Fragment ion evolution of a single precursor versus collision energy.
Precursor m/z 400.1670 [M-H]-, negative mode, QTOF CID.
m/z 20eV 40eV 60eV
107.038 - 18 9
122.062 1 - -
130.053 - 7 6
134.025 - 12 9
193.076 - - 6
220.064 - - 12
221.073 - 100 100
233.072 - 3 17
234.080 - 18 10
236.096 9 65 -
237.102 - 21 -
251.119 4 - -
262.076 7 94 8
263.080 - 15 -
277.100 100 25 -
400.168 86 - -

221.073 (C14H9N2O-) becomes the base peak at high energy, while 277.100 (C17H13N2O2-) holds that role at low energy.
FRAGMENTS: 277.100 C17H13N2O2-; 262.076 C16H10N2O2-; 236.096 C15H12N2O-; 234.080 C15H10N2O-; 233.072 C15H9N2O-; 221.073 C14H9N2O-; 220.064 C14H8N2O-; 134.025 C7H4NO2-
FORMULA: C24H23N3O3
SMILES: COc1ccc(Cc2nc3ccccc3n2CC(=O)Nc2ccccc2OC)cc1
